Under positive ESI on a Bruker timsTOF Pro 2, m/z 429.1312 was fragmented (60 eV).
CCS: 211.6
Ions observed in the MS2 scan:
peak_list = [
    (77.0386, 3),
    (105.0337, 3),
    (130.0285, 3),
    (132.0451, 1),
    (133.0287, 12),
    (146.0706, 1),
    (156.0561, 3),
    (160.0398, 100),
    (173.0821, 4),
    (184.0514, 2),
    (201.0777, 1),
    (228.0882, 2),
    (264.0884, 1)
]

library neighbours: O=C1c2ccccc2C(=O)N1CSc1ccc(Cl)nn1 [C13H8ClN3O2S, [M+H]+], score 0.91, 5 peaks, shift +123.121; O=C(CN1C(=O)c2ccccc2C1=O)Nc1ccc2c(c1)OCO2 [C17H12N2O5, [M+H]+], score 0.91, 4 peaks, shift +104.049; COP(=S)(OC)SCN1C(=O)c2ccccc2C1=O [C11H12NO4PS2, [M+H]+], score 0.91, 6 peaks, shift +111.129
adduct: [M+H]+
formula: C22H16N6O4
fragments: 160.0398 C9H6NO2+, 133.0287 C8H5O2+, 105.0337 C7H5O+
diagnostic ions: 105.0337 = benzoyl, 77.0386 = phenyl
smiles: O=C(CCN1C(=O)c2ccccc2C1=O)Nc1ccc(-n2ncc3c(=O)[nH]cnc32)cc1
